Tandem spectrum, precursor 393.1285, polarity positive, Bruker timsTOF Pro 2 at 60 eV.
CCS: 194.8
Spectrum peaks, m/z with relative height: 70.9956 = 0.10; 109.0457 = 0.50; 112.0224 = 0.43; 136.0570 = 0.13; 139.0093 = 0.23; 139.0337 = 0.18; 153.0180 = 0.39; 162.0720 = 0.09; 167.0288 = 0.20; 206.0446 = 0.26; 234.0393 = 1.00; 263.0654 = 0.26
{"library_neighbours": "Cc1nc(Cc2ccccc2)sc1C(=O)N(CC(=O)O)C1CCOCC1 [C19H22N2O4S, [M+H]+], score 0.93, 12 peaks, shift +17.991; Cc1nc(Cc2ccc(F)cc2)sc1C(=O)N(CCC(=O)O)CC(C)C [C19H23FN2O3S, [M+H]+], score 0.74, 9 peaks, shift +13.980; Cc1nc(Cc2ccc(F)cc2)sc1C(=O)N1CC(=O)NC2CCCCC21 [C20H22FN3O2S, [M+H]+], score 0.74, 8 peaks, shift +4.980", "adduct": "[M+H]+", "candidate_formulas": "C20H25O4PS (+0.3 ppm), C19H21FN2O4S (+1.6 ppm), C12H22F2N2O10 (-7.7 ppm), C15H25Cl2F3N2O2 (-8.4 ppm); 162 CHNOPSFCl formulas within 10 ppm", "formula": "C19H21FN2O4S", "fragments": "263.0654 C13H12FN2OS+, 234.0393 C12H9FNOS+, 153.0180 C7H5O4+, 109.0457 C7H6F+", "smiles": "Cc1nc(Cc2ccc(F)cc2)sc1C(=O)N(CC(=O)O)C1CCOCC1"}
